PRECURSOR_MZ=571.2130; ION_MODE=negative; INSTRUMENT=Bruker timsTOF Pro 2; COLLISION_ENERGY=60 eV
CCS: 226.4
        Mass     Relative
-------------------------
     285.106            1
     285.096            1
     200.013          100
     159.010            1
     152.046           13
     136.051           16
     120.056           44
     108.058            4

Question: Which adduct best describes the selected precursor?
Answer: [2M-H]-
Question: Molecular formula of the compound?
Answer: C11H18N4O3S
Question: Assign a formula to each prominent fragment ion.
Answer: 200.013 C6H6N3O3S-
Question: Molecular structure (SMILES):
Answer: CCc1nnc(S(=O)(=O)CC(=O)N2CCCCC2)[nH]1
Question: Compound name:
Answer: 2-[(5-ethyl-4H-1,2,4-triazol-3-yl)sulfonyl]-1-(piperidin-1-yl)ethan-1-one
